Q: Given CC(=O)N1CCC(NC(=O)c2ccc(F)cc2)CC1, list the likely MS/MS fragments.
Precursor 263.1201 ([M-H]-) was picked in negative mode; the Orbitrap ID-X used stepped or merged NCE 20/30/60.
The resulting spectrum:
41.9981 113 CNO-
58.0294 24 C2H4NO-
70.0294 23 C3H4NO-
95.0299 236 C6H4F-
111.0560 26 C5H7N2O-
125.0717 35 C6H9N2O-
221.1092 999 C12H14FN2O-
263.1195 695 C14H16FN2O2-
